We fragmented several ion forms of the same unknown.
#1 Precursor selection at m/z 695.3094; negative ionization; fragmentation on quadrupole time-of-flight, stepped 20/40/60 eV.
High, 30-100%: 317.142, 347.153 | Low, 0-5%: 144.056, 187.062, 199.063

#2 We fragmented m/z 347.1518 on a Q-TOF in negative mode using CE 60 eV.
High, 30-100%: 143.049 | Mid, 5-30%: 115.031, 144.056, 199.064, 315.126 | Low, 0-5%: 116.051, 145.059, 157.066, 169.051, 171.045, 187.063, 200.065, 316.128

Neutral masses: 348.1583 from 695.3094 as [2M-H]-; 348.1591 from 347.1518 as [M-H]-.
Question: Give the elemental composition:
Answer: C20H20N4O2
Question: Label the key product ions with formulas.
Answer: from the [M-H]- precursor, 315.126 C19H15N4O-, 199.064 C10H7N4O-, 169.051 C9H5N4-, 143.049 C10H7O-
Question: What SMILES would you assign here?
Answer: O=C(c1ccc(-c2ncn[nH]2)cc1)N1CCC(CO)(c2ccccc2)C1
